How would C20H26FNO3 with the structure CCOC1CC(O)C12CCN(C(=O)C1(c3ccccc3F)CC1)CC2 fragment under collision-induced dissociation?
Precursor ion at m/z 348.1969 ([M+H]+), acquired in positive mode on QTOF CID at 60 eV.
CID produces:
Mass | Int. [%] | Ion
83.0292 | 3 | 
89.0382 | 2 | C7H5+
109.0452 | 52 | C7H6F+
115.0547 | 100 | C9H7+
133.0454 | 50 | C9H6F+
135.0611 | 69 | C9H8F+
